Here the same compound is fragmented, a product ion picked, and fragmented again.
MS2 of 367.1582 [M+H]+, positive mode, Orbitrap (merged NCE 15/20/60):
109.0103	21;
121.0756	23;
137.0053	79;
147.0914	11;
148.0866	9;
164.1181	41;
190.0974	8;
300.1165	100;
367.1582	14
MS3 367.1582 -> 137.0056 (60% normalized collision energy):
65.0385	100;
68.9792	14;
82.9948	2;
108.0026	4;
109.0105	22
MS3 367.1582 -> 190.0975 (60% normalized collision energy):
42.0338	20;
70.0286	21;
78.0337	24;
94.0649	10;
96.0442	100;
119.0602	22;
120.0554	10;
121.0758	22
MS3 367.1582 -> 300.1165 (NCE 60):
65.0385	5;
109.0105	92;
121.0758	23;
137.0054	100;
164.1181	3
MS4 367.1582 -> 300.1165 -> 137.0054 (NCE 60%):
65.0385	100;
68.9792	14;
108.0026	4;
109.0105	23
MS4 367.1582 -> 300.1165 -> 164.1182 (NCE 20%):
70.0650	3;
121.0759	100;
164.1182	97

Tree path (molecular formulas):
C20H23N4OS+ -(C13H18N4)-> C7H5OS+
C20H23N4OS+ -(C10H11NS)-> C10H12N3O+
C20H23N4OS+ -(C4H5N)-> C16H18N3OS+ -(C9H13N3)-> C7H5OS+
C20H23N4OS+ -(C4H5N)-> C16H18N3OS+ -(C7H4OS)-> C9H14N3+
Formula: C20H22N4OS
Smiles: O=C(CC(c1cccs1)n1cccc1)N1CCN(c2ccccn2)CC1
